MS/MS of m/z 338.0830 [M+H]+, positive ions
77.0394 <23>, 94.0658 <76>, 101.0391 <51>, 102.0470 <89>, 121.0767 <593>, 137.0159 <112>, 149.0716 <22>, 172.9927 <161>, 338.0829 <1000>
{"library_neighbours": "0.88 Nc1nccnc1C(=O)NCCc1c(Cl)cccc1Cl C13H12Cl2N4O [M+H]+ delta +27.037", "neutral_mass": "337.0749", "formula": "C16H17Cl2N3O", "precursor_ion": "C16H18Cl2N3O+", "rdbe": "9", "smiles": "O=C(NCCc1ccc(Cl)cc1Cl)C1CCCc2[nH]ncc21", "instrument": "Bruker timsTOF Pro 2", "collision_energy": "20/40/60 eV combined", "ccs": "170.9"}
